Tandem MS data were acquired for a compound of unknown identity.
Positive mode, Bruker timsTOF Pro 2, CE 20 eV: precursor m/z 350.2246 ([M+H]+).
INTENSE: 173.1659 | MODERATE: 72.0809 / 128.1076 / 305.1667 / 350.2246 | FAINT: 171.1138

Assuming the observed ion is [M+H]+, M is 350.2246 - 1.0073 = 349.2173 Da.
With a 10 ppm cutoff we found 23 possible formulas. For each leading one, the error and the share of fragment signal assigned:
C12H28FN9S +0.2 ppm, 100%
C16H29F2N3O3 -1.1 ppm, 100%
C19H28FN3O2 +2.2 ppm, 100%
C11H27N9O4 -3.7 ppm, 100%
Product-ion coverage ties C19H28FN3O2 with C11H27N9O4; formula assigned as C19H28FN3O2 (+2.2 ppm, RDBE 7).
Proposed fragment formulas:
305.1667 C17H22FN2O2+, loss of dimethylamine or ethylamine (C2H7N)
173.1659 C9H21N2O+, loss of C10H8FNO
171.1138 C8H15N2O2+, loss of C11H14FN
128.1076 C7H14NO+, loss of C12H15FN2O
72.0809 C4H10N+, loss of C15H19FN2O2
These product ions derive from CN(C)CCN(CC1CCCO1)C(=O)NC1CCc2c(F)cccc21, molecular formula C19H28FN3O2.
